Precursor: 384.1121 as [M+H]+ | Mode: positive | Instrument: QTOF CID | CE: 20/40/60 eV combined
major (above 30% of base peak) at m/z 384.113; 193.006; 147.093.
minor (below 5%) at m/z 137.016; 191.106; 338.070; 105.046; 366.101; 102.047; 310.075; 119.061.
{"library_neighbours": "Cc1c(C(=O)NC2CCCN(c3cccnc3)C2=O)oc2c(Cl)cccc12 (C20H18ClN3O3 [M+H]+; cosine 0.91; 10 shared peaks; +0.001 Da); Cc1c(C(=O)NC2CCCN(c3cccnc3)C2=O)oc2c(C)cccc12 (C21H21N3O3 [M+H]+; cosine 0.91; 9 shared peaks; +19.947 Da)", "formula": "C20H18ClN3O3", "precursor_ion": "C20H19ClN3O3+", "smiles": "Cc1c(C(=O)NC2CCCN(c3cccnc3)C2=O)oc2ccc(Cl)cc12", "name": "5-chloro-3-methyl-N-[2-oxo-1-(pyridin-3-yl)piperidin-3-yl]-1-benzofuran-2-carboxamide"}
